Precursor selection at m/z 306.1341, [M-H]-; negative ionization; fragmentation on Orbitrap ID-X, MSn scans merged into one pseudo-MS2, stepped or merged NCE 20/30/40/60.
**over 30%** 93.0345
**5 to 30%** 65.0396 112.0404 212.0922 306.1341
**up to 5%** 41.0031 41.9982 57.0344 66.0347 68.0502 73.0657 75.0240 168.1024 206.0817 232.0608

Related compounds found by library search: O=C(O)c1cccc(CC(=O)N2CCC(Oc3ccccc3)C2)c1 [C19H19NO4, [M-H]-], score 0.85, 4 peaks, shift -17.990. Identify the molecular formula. C16H21NO5. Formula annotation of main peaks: 212.0922 C10H14NO4-; 93.0345 C6H5O-; 65.0396 C5H5-. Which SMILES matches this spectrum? CC(C)(C)OC(=O)N1CC(Oc2ccccc2)CC1C(=O)O.
